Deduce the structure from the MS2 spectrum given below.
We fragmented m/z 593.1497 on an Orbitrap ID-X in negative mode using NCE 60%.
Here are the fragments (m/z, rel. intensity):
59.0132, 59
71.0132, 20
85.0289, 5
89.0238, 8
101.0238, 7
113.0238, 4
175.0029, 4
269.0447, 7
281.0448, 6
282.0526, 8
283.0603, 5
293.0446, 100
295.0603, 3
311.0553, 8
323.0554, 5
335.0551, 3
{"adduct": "[M-H]-", "formula": "C27H30O15", "name": "Meloside A", "smiles": "O=c1cc(-c2ccc(O)cc2)oc2cc(O)c(C3OC(CO)C(O)C(O)C3OC3OC(CO)C(O)C(O)C3O)c(O)c12", "reported_from": "Cucumis sativus, Cucumis melo"}
